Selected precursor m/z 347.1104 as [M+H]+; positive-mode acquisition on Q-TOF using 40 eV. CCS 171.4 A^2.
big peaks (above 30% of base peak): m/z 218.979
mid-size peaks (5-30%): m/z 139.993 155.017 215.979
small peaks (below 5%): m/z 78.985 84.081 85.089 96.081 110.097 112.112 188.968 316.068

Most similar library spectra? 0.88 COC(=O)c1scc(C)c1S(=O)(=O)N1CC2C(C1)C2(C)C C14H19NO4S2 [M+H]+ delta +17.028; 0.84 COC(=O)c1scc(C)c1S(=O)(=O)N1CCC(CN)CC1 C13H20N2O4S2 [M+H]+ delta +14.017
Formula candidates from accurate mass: C14H26Cl2FO2P (-0.1 ppm), C14H22N2O4S2 (+3.0 ppm), C14H22F4OS2 (-4.9 ppm), C20H17F3S (+8.1 ppm); 93 CHNOPSFCl formulas within 10 ppm
Provide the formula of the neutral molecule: C14H22N2O4S2
Informative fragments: 84.081 = tetrahydropyridinium (piperidine type)
Which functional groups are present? ester; methoxy; secondary amine; sulfonamide; piperidine; thiophene
Elucidated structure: CNCC1CCN(S(=O)(=O)c2c(C)csc2C(=O)OC)CC1
